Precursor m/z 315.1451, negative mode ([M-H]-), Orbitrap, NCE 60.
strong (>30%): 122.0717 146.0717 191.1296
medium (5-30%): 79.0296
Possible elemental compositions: C9H25FN6OS2 (+2.7 ppm), C16H20N4O3 (-3.7 ppm), C15H28Cl2F2 (-3.9 ppm); 21 CHNOPSFCl formulas within 5 ppm. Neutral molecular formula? C16H20N4O3. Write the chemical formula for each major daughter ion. 191.1296 C10H15N4-, 146.0717 C8H8N3-. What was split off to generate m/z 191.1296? C6H4O3. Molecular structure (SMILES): Cc1nn(C)c2ncc(C(=O)N3CCCC(CC(=O)O)C3)cc12.
